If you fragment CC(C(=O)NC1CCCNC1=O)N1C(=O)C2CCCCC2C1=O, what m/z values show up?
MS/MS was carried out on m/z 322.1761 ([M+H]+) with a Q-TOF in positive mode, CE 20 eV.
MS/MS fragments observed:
  [115.0875, 4] <C5H11N2O+>
  [180.1027, 100] <C10H14NO2+>
  [208.0974, 24] <C11H14NO3+>
  [304.1661, 6] <C16H22N3O3+>
  [322.1764, 45] <C16H24N3O4+>
